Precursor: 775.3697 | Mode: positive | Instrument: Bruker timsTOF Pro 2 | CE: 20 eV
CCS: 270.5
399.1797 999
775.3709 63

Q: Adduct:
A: [2M+Na]+
Q: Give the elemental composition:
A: C22H24N4O2
Q: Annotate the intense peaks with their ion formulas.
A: 399.1797 C22H24N4NaO2+
